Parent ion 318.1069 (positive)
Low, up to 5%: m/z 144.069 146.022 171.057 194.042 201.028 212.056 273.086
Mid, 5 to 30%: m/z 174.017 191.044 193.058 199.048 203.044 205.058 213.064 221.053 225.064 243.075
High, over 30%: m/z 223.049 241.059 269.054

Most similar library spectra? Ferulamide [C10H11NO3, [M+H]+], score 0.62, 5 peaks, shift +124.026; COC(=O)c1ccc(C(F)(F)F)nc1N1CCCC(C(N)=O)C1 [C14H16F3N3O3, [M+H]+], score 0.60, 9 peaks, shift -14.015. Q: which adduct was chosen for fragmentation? [M+H]+. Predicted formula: C13H14F3N3O3. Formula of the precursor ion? C13H15F3N3O3+. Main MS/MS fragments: 269.054 C12H8F3N2O2+, 241.059 C11H8F3N2O+, 223.049 C11H6F3N2+. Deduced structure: COC(=O)c1ccc(C(F)(F)F)nc1N1CCC(C(N)=O)C1. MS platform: Bruker timsTOF Pro 2. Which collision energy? 40 eV. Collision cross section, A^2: 164.7.
